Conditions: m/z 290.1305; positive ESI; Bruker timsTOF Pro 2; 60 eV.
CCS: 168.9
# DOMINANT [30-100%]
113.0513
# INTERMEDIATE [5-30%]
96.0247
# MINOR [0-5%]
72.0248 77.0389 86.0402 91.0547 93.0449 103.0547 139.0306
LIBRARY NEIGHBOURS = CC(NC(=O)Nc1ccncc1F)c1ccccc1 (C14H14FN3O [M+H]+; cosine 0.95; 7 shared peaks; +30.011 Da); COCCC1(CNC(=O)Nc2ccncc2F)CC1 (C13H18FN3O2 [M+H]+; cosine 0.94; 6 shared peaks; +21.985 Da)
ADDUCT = [M+H]+
NEUTRAL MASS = 289.1227
FORMULA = C15H16FN3O2
FRAGMENTS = 113.0513 C5H6FN2+; 103.0547 C8H7+; 96.0247 C5H3FN+; 93.0449 C5H5N2+; 77.0389 C6H5+
DIAGNOSTIC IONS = 77.0389 = phenyl
GROUPS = methoxy, urea, benzene ring, pyridine, aryl fluoride
SMILES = COCC(NC(=O)Nc1ccncc1F)c1ccccc1
